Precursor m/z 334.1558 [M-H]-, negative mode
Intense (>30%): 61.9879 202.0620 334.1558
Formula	C20H21N3O2
Precursor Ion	C20H20N3O2-
Smiles	O=C1NCCN1c1cccc(NC(=O)C2(c3ccccc3)CCC2)c1
Instrument	Orbitrap ID-X
Collision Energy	stepped or merged NCE 20/30/60
